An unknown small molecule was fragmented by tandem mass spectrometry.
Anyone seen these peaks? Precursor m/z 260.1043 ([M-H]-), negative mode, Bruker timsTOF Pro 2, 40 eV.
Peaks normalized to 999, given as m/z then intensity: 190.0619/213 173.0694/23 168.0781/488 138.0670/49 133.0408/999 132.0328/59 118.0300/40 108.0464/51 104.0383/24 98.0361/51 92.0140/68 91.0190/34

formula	C13H15N3O3
smiles	Oc1cccc(-c2noc(CNC3CCOC3)n2)c1
